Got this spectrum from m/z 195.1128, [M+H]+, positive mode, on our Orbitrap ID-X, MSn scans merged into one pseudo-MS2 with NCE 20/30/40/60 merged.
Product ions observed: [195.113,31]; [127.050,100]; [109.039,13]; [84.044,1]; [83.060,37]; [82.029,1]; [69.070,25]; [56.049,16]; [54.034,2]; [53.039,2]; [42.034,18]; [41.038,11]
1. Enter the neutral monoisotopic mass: 194.1055
2. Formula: C10H14N2O2
3. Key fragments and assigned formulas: 127.050 C5H7N2O2+, 109.039 C5H5N2O+, 83.060 C4H7N2+, 69.070 C5H9+, 41.038 C3H5+
4. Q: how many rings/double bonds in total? 5
5. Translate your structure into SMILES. Cc1c(C(=O)O)cnn1C1CCCC1
